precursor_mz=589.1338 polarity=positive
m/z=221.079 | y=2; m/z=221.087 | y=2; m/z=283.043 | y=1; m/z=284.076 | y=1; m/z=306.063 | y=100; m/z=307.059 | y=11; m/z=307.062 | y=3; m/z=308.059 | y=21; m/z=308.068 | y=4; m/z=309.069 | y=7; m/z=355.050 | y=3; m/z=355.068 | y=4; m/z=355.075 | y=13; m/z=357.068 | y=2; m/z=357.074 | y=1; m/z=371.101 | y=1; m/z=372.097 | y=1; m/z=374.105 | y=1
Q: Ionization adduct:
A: [2M+Na]+
Q: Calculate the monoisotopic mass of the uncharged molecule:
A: 283.0724
Q: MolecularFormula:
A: C12H14ClN3O3
Q: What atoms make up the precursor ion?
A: C24H28Cl2N6NaO6+
Q: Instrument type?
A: Bruker timsTOF Pro 2
Q: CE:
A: 20 eV
Q: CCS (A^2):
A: 221.6
